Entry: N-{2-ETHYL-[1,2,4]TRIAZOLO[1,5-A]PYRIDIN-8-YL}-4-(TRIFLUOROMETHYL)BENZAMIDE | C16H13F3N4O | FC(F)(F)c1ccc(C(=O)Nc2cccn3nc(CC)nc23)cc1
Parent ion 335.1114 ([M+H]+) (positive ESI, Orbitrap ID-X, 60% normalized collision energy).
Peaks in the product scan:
{"mz": [64.0178,81.0443,82.0283,93.0443,118.0396,119.0600,136.0501,143.0298,145.0256,163.0361,173.0206,173.0314,173.0818,247.0975,262.0585,263.0664,269.0633,289.0696,302.0775,317.1008],
 "h": [0.06,0.07,0.13,0.05,0.31,0.03,0.04,0.05,0.49,0.06,1.00,0.19,0.07,0.03,0.96,0.22,0.08,0.39,0.07,0.91],
 "ann": ["","","","","C6H4N3+","","","","C7H4F3+","","C8H4F3O+","","C9H9N4+","C15H11N4+","","","C14H7F2N4+","C14H8F3N4+","C15H9F3N4+","C16H12F3N4+"]}
